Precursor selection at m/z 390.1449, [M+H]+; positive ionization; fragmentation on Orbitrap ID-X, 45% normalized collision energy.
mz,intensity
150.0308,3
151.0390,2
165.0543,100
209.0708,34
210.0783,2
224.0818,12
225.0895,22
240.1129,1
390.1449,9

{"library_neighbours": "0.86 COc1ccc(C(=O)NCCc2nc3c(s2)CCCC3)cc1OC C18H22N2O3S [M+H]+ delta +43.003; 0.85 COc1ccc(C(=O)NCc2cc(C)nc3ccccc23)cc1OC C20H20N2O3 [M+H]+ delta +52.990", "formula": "C22H19N3O4", "rdbe": "15", "smiles": "COc1cccc(OC)c1C(=O)NCc1ccc(-c2nc3ncccc3o2)cc1"}
